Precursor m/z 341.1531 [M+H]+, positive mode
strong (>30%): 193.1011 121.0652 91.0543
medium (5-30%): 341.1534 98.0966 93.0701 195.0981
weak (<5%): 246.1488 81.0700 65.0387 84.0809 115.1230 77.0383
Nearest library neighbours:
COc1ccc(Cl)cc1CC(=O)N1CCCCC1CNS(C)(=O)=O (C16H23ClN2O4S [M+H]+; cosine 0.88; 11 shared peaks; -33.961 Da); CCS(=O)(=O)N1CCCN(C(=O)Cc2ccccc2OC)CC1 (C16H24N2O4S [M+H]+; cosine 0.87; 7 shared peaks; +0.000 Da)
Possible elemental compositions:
C16H24N2O4S (+0.4 ppm), C15H26ClFO5 (+1.6 ppm), C9H18F6N6O (+3.5 ppm), C15H27Cl2FN2O (-7.7 ppm); 57 CHNOPSFCl formulas within 10 ppm
Neutral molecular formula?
C16H24N2O4S
Product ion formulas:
121.0652 C8H9O+; 98.0966 C6H12N+; 93.0701 C7H9+; 91.0543 C7H7+
Calc. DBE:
6
Assigned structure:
COc1ccccc1CC(=O)N1CCCCC1CNS(C)(=O)=O
Instrument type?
Bruker timsTOF Pro 2
Energy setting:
stepped 20/40/60 eV
Collision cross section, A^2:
174.1
